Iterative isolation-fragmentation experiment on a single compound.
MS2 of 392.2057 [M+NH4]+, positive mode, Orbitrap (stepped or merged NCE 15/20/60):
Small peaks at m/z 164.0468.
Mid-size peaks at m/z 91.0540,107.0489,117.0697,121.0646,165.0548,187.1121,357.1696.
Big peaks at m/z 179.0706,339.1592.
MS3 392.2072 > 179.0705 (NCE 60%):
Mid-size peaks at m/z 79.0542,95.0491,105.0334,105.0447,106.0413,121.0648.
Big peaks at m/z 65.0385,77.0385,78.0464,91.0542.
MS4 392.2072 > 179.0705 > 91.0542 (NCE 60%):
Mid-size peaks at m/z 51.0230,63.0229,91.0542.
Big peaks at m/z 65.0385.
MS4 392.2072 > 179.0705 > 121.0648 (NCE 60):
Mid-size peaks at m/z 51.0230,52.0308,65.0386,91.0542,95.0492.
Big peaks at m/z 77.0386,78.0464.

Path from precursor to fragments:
C21H30NO6+ -(C11H19NO3)-> C10H11O3+ -(C3H4O3)-> C7H7+
C21H30NO6+ -(C11H19NO3)-> C10H11O3+ -(C2H2O2)-> C8H9O+
Formula: C21H26O6
Smiles: OC(COc1ccc(CCc2cc(OC)c3c(c2)OCO3)cc1)C(C)(C)O
